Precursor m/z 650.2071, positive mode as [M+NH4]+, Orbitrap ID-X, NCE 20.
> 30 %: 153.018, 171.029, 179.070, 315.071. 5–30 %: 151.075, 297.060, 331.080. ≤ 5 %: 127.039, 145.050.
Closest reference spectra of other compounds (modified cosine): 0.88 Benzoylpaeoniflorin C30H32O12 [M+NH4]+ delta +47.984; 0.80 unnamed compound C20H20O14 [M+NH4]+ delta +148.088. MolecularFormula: C30H32O15. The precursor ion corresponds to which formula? C30H36NO15+. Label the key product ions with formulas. 315.071 C13H15O9+, 297.060 C13H13O8+, 179.070 C10H11O3+, 171.029 C7H7O5+, 153.018 C7H5O4+. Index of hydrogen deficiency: 15. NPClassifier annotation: Terpenoids > Monoterpenoids. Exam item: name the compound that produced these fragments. galloylpaeoniflorin. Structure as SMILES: CC12CC3(O)OC(O1)C1(COC(=O)c4ccccc4)C3CC21OC1OC(COC(=O)c2cc(O)c(O)c(O)c2)C(O)C(O)C1O. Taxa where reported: Paeonia lactiflora, Paeonia suffruticosa, among others.
